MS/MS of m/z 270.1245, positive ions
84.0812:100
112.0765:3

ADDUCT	[M+H]+
NEUTRAL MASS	269.1164
CANDIDATE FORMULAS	C15H15N3O2 (+3.0 ppm), C13H20NO3P (-3.2 ppm), C14H20ClNO2 (-3.8 ppm), C12H19ClF3N (+5.2 ppm), C10H16ClN7 (+6.1 ppm); 18 CHNOPSFCl formulas within 10 ppm
FORMULA	C15H15N3O2
GROUPS	secondary amine; benzene ring; piperidine; furan
SMILES	c1ccc2oc(-c3noc(C4CCCNC4)n3)cc2c1
NAME	3-[3-(1-benzofuran-2-yl)-1,2,4-oxadiazol-5-yl]piperidine
INSTRUMENT	Bruker timsTOF Pro 2
COLLISION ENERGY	40 eV
CCS	169.2
